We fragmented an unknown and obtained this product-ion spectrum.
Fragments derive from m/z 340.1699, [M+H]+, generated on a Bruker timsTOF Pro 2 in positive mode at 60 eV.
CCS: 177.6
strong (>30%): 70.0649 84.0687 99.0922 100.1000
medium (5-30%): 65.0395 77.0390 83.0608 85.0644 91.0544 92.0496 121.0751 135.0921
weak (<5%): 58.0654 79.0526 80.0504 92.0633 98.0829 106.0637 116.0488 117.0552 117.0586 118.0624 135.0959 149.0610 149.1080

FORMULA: C16H25N3O3S
GROUPS: amide; tertiary amine; sulfonamide; benzene ring; piperazine
SMILES: CC(C)CC(=O)Nc1cccc(S(=O)(=O)N2CCN(C)CC2)c1
